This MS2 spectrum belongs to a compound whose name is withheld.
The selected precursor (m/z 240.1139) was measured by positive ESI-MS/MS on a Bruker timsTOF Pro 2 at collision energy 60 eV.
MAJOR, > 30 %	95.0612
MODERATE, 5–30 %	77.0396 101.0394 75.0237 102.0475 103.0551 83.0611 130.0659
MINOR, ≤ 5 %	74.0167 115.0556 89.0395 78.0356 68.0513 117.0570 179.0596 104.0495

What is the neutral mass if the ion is [M+H]+? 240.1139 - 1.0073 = 239.1066 Da.
Taking C14H13N3O from the 11 candidates at 10 ppm (+3.2 ppm error, RDBE 10).
How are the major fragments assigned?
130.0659 C9H8N+, loss of C5H6N2O
103.0551 C8H7+, loss of C6H7N3O
102.0475 C8H6+, loss of C6H8N3O
101.0394 C8H5+, loss of C6H9N3O
95.0612 C5H7N2+, loss of C9H7NO
83.0611 C4H7N2+, loss of C10H7NO
77.0396 C6H5+, loss of C8H9N3O; phenyl
75.0237 C6H3+, loss of C8H11N3O
74.0167 C6H2+, loss of C8H12N3O
For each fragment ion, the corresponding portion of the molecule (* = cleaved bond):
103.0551 *c1cccc(C#C)c1
102.0475 *c1cccc(C#C)c1
101.0394 *c1cccc(C#C)c1
95.0612 *Cn1cc(C)cn1
Taken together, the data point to n1(CC(=O)Nc2cccc(C#C)c2)cc(C)cn1 (C14H13N3O).
